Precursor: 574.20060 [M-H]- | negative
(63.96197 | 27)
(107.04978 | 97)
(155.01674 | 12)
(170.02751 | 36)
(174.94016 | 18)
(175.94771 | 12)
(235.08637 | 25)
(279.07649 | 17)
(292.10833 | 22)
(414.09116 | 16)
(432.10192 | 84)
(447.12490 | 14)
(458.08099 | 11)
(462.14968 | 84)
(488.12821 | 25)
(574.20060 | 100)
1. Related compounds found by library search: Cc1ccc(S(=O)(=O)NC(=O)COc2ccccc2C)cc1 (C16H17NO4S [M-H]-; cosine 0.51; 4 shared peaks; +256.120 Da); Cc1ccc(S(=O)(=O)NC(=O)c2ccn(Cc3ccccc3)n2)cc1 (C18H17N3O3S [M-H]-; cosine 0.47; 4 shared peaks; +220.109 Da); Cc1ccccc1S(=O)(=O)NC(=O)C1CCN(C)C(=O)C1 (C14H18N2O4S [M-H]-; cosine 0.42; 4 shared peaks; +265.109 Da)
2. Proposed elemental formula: C31H33N3O6S
3. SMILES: COc1cc(C(=O)NS(=O)(=O)c2ccccc2C)ccc1Cc1cn(C)c2ccc(NC(=O)OC3CCCC3)cc12
4. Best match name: zafirlukast
5. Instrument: Orbitrap ID-X
6. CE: NCE 20/45/60 merged
